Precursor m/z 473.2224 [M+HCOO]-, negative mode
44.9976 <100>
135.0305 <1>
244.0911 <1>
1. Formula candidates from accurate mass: C23H32N4O2S (-0.9 ppm), C31H28N2 (-2.5 ppm), C22H37Cl2F3 (+4.1 ppm); 53 CHNOPSFCl formulas within 5 ppm
2. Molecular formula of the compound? C23H32N4O2S
3. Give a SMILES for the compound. COCCCNC(=O)C1CCN(c2ccc(Sc3ccc(C(C)C)cc3)nn2)CC1
4. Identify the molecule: N-(3-METHOXYPROPYL)-1-(6-{[4-(PROPAN-2-YL)PHENYL]SULFANYL}PYRIDAZIN-3-YL)PIPERIDINE-4-CARBOXAMIDE
5. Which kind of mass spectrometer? Orbitrap ID-X
6. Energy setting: NCE 60%
